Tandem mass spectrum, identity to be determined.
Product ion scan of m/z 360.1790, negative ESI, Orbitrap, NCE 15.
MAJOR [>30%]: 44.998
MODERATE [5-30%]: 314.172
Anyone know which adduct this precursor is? [M+HCOO]-. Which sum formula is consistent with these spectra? C15H21N7O. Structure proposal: CN(Cc1nnc2n1CCNC2=O)c1ccnc(C(C)(C)C)n1.
